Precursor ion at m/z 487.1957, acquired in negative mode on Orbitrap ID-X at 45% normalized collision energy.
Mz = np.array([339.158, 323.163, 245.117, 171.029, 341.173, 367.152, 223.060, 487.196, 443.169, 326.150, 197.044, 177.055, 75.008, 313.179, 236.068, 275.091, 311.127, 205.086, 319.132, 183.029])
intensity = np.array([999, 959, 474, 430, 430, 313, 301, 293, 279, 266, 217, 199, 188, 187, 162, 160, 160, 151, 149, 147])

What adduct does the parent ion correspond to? [M-H]-
Best-fit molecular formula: C26H32O9
Functional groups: ester, lactone, ketone, alcohol, methoxy
Assigned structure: C=C1CC2C3(C)C(=C(O)C(=O)C2(C)C2(C(=O)OC)C(=O)C(C)OC(=O)C12C)C(C)(C)C(=O)CC3O
